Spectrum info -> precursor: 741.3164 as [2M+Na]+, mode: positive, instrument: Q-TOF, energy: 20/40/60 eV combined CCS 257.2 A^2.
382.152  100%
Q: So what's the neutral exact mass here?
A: 359.1634
Q: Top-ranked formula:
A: C22H21N3O2
